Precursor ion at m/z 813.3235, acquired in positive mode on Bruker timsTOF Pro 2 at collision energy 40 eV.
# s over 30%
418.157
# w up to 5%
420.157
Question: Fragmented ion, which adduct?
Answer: [2M+Na]+
Question: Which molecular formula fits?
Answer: C22H25N3O2S
